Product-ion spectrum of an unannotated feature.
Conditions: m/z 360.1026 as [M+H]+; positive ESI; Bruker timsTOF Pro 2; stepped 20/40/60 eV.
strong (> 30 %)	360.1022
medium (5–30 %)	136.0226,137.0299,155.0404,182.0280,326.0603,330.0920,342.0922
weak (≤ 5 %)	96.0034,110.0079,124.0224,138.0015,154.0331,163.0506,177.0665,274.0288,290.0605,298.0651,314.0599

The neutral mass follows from [M+H]+ as 360.1026 - 1.0073 = 359.0953 Da.
Candidates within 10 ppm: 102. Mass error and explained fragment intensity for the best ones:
C14H18FN3O5S +0.6 ppm, 94%
C10H17N9O2S2 +1.8 ppm, 97%
C17H17N3O4S +3.7 ppm, 97%
C17H17N3O4S or C10H17N9O2S2? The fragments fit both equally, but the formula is C17H17N3O4S (+3.7 ppm, RDBE 11).
Product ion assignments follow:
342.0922 C17H16N3O3S+, loss of water (H2O)
330.0920 C16H16N3O3S+, loss of formaldehyde (CH2O)
326.0603 C16H12N3O3S+, loss of CH6O
298.0651 C15H12N3O2S+, loss of C2H6O2
177.0665 C9H9N2O2+, loss of C8H9NO2S
155.0404 C7H9NOS+, loss of C10H9N2O3
138.0015 C6H4NOS+, loss of C11H14N2O3
137.0299 C7H7NS+, loss of C10H11N2O4
136.0226 C7H6NS+, loss of C10H12N2O4
Which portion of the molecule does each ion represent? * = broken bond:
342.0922 *CCCC(*)c1ncc(-c2nc(-c3ccc(OC)c(OC)c3)no2)s1
298.0651 *c1ccc(-c2noc(-c3cnc(C4CCCO4)s3)n2)cc1*
155.0404 *c1cnc(C2CCCO2)s1
Confirmed: COc1ccc(-c2noc(-c3cnc(C4CCCO4)s3)n2)cc1OC (C17H17N3O4S).
